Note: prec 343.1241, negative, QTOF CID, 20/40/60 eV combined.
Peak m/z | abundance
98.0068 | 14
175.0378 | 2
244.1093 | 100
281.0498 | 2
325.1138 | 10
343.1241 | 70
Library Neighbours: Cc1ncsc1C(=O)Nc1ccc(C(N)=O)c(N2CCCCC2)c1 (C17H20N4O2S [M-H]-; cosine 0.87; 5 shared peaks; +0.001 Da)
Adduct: [M-H]-
Candidate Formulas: C17H20N4O2S (+2.0 ppm), C12H21ClN8S (+4.5 ppm), C13H26ClFN2O3S (-6.7 ppm), C15H30Cl2O2S (-8.7 ppm); 73 CHNOPSFCl formulas within 10 ppm
Formula: C17H20N4O2S
Fragments: 325.1138 C17H17N4OS-, 244.1093 C13H14N3O2-, 98.0068 C4H4NS-
Neutral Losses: H2O (water) to 325.1138
Rdbe: 10
Groups: amide; aniline nitrogen; benzene ring; piperidine; thiazole
Smiles: N1(c2cc(NC(=O)c3cnc(C)s3)ccc2C(N)=O)CCCCC1
